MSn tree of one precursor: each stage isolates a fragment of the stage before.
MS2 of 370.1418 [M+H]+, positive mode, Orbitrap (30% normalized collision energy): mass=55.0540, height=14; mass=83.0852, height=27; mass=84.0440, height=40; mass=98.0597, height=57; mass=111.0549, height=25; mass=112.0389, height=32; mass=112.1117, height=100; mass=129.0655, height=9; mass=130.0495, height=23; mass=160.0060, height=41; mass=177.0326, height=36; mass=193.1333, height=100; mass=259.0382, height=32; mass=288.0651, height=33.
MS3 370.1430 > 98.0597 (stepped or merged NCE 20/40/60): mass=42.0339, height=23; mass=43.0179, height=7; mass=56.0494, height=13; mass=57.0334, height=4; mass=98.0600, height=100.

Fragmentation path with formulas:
C16H24N3O5S+ -(C11H16N2O4S)-> C5H8NO+
Question: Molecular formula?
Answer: C16H23N3O5S
Question: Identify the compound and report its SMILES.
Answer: Cc1noc(C)c1S(=O)(=O)NC(=O)C1CC(=O)N(C2CCCCC2)C1
